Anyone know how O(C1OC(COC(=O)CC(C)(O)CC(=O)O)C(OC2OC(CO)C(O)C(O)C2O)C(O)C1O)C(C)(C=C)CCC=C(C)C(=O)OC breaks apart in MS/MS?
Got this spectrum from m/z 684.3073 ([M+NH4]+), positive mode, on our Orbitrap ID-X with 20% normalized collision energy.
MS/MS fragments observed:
peak_mz abundance
85.0285 7
103.0391 6
121.1013 14
127.0392 16
145.0498 32
149.0963 5
163.0604 80
181.1228 64
205.0710 2
240.1604 4
253.0713 5
271.0819 33
289.0925 28
307.1031 100
343.1750 3
